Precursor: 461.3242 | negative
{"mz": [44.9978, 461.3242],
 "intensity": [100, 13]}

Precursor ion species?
[M+HCOO]-
Chemical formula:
C23H40N6O
Best-matching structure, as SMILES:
CCCNc1cc(N2CCCC(CCC(=O)NCCN3CCCCCC3)C2)ncn1
Compound:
N-[2-(AZEPAN-1-YL)ETHYL]-3-{1-[6-(PROPYLAMINO)PYRIMIDIN-4-YL]PIPERIDIN-3-YL}PROPANAMIDE
Which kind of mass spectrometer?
Orbitrap ID-X
Which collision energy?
stepped or merged NCE 15/20/60
